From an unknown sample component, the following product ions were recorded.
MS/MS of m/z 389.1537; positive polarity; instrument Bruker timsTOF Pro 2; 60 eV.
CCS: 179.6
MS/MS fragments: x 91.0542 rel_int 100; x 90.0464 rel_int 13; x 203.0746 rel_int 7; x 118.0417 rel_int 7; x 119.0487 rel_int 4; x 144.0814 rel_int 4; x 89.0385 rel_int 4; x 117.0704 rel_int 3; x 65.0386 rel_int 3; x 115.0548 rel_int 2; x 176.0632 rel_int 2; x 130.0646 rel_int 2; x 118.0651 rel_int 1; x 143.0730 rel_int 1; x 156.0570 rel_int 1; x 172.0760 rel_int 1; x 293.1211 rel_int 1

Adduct [M+H]+ -> M = 389.1537 - 1.0073 = 388.1464 Da
Of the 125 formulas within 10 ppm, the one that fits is C18H18F2N6O2 (+1.3 ppm, RDBE 12).
Consistent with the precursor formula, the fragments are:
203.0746 C7H9F2N4O+, loss of C11H10N2O
119.0487 C8H7O+, loss of C10H12F2N6O
91.0542 C7H7+, loss of C11H12F2N6O2; benzyl/tropylium
89.0385 C7H5+, loss of C11H14F2N6O2
Putative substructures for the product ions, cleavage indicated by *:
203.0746 *N1CCn2c(nn(CC(F)F)c2=O)C1
119.0487 *Cc1ccc(C(*)=O)cc1
91.0542 *Cc1ccc(*)cc1
89.0385 *Cc1ccc(*)cc1
It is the C18H18F2N6O2 compound drawn as O=C(c1ccc(Cn2cccn2)cc1)N1CCn2c(nn(CC(F)F)c2=O)C1.
Caveat: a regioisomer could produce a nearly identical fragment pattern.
